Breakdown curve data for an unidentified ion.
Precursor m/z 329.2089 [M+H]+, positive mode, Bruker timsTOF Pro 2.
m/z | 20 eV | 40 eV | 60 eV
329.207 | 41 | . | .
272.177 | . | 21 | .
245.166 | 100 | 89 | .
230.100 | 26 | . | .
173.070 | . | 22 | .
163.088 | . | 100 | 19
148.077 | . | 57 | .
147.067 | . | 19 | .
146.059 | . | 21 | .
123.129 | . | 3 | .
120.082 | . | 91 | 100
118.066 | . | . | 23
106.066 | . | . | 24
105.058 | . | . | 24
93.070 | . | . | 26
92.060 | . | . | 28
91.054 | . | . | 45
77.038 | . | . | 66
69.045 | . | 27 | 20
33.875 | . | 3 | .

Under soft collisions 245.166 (C15H21N2O+) leads; under hard collisions 120.082 (C8H10N+) leads.
Predicted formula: C17H24N6O. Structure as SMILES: Cc1cc(C(=O)NC2CCCCC2)ccc1NCc1nnnn1C. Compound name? N-cyclohexyl-3-methyl-4-{[(1-methyl-1H-1,2,3,4-tetrazol-5-yl)methyl]amino}benzamide.
